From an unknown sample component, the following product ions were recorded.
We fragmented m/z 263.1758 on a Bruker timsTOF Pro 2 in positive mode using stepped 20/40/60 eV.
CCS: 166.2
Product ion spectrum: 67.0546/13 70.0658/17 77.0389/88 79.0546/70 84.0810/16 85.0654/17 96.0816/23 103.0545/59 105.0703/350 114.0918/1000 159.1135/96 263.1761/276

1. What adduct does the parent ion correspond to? [M+H]+
2. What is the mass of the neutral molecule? 262.1681
3. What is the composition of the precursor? C15H23N2O2+
4. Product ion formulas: 159.1135 C7H15N2O2+; 114.0918 C6H12NO+; 105.0703 C8H9+
5. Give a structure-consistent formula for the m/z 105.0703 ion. C8H9+
6. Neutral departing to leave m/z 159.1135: C8H8
7. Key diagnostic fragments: 77.0389 = phenyl
8. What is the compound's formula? C15H22N2O2
9. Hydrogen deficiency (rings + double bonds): 6
10. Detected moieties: amide; alcohol; tertiary amine; benzene ring; pyrrolidine
11. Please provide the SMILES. CC(NC(=O)CN1CCCC1CO)c1ccccc1
